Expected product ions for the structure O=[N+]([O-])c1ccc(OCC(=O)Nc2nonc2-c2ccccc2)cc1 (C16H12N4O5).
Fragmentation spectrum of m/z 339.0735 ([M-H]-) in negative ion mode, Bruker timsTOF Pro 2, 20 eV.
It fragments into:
mz=138.0198 y=100
mz=220.0363 y=7
mz=236.0320 y=8
mz=281.0685 y=4
mz=339.0744 y=18
CCS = 174.2
